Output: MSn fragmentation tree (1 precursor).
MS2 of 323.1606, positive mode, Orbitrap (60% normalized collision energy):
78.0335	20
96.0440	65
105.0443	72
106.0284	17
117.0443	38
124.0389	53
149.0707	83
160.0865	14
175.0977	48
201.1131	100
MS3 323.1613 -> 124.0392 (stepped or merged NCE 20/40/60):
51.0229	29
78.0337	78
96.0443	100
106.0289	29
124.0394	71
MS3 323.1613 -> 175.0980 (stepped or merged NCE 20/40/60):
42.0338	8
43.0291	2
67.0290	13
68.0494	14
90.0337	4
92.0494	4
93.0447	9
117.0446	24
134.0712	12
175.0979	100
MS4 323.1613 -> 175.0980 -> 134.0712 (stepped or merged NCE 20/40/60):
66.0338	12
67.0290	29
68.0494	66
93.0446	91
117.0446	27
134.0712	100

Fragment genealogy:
C17H19N6O+ -(C8H8N2O)-> C9H11N4+ -(C2H3N)-> C7H8N3+
- Which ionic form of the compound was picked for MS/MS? [M+H]+
- Chemical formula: C17H18N6O
- Predicted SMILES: c1ccn(-c2cc(NCCNC(=O)c3ccccn3)nc(C)n2)c1
